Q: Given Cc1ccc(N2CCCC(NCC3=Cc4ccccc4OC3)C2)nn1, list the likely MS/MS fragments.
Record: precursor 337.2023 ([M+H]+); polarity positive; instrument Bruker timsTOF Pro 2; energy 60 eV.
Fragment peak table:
91.0549 38
115.0546 100
117.0702 60
122.0718 2
127.0547 13
134.0720 2
144.0571 3
145.0652 68
148.0871 4
176.1185 4
CCS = 175.7
